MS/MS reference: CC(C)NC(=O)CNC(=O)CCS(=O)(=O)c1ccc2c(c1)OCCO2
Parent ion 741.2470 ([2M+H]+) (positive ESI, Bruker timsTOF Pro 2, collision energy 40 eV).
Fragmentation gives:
m/z	Abundance (%)
312.054	100
Collision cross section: 275.8
